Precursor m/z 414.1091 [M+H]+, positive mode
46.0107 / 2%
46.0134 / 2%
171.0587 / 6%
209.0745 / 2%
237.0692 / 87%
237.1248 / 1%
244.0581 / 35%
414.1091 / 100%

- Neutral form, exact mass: 413.1021
- Candidate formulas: C18H18F3N3O3S (-0.7 ppm), C10H20ClF4N7O2S (-1.4 ppm), C12H19F3N7O2PS (+1.8 ppm), C13H21F2N5O4S2 (+3.7 ppm), C24H16FN3OS (+4.9 ppm); 105 CHNOPSFCl formulas within 5 ppm
- Molecular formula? C18H18F3N3O3S
- Formula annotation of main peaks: 244.0581 C11H9F3NO2+; 237.0692 C11H13N2O2S+; 171.0587 C7H11N2OS+
- Which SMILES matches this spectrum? CC(C)c1cc(=O)n2c(n1)SCC2CC(=O)Nc1ccc(OC(F)(F)F)cc1
- Instrument: Orbitrap ID-X
- Energy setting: 20% (normalized)
